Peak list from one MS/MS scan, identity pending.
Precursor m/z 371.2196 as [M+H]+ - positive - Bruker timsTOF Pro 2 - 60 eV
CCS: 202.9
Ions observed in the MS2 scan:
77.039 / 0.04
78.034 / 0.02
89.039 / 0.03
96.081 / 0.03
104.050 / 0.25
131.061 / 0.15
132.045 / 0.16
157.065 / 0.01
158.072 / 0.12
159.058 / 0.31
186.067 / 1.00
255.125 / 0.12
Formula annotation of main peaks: 186.067 C10H8N3O+, 158.072 C9H8N3+, 132.045 C8H6NO+, 131.061 C8H7N2+, 104.050 C7H6N+. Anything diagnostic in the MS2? 77.039 = phenyl. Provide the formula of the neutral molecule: C19H26N6O2. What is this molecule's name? N-{1-[(dimethylcarbamoyl)methyl]piperidin-4-yl}-3-methyl-4-(1H-1,2,4-triazol-1-yl)benzamide. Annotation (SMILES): N(C(=O)c1ccc(-n2cncn2)c(C)c1)C1CCN(CC(=O)N(C)C)CC1.
